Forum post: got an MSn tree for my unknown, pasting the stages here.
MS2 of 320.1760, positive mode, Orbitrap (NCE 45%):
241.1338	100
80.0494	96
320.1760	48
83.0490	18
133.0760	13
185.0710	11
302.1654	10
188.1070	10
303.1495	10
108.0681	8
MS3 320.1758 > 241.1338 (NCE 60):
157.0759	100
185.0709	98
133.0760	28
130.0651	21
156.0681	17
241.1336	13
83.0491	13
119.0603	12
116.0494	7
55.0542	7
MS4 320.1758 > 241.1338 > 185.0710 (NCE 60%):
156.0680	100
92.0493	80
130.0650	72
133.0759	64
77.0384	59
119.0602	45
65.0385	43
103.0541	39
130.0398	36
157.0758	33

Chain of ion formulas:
C20H22N3O+ -(C5H5N)-> C15H17N2O+ -(C4H8)-> C11H9N2O+
Adduct	[M+H]+
Formula	C20H21N3O
Smiles	CC1(C)CC(=O)C2=C(C1)Nc1ccccc1NC2c1ccccn1
